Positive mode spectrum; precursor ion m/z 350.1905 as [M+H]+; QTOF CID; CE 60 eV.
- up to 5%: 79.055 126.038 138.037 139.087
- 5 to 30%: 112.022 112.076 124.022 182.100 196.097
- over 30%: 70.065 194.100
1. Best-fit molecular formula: C18H27N3O2S
2. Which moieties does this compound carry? amide, pyrrolidine, thiazole
3. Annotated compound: 1-acetyl-N-[2-(4-cyclohexyl-1,3-thiazol-2-yl)ethyl]pyrrolidine-2-carboxamide
4. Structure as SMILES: CC(=O)N1CCCC1C(=O)NCCc1nc(C2CCCCC2)cs1
